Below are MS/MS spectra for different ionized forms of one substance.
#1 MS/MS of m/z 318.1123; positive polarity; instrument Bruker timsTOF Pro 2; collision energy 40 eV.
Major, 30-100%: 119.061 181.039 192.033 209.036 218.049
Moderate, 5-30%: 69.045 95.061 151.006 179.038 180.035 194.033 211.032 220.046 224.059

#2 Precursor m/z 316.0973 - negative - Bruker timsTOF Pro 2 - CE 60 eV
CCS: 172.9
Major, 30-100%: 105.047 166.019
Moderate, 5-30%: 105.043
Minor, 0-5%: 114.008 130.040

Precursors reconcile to 317.1050 from 318.1123 as [M+H]+, 317.1046 from 316.0973 as [M-H]-.
- Candidate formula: C15H16ClN5O
- MS2 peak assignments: from the [M+H]+ precursor, 218.049 C11H9ClN3+, 209.036 C9H8ClN3O+, 192.033 C9H7ClN3+, 179.038 C9H8ClN2+, 119.061 C7H7N2+
- Identify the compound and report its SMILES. COC1CC(c2ncc[nH]2)N(c2ncc(Cl)c(C)c2C#N)C1
